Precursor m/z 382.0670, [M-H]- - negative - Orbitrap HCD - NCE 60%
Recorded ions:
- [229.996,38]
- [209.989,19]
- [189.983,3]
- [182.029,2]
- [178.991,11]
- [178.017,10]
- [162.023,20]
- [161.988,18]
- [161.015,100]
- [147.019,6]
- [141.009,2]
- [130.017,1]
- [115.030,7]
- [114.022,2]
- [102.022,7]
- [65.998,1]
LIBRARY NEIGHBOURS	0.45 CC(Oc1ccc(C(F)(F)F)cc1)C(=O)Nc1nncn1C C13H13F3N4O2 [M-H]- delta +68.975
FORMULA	C16H15F2N3O4S
CLASS	Sulfinylbenzimidazoles
SMILES	COc1ccnc(C[S+]([O-])c2nc3ccc(OC(F)F)cc3[nH]2)c1OC
NAME	pantoprazole
